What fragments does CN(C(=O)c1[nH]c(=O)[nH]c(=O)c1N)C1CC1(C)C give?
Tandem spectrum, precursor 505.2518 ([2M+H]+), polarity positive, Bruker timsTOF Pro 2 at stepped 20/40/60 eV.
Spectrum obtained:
faint, below 5% | 152.0465 [C6H6N3O2+]	166.0264 [C6H4N3O3+]	168.0418 [C6H6N3O3+]	180.0413 [C7H6N3O3+]
moderate, 5-30% | 100.1126 [C6H14N+]	126.0302 [C4H4N3O2+]	185.0673 [C6H9N4O3+]
intense, above 30% of base peak | 154.0255 [C5H4N3O3+]	197.0678 [C7H9N4O3+]	253.1304 [C11H17N4O3+]
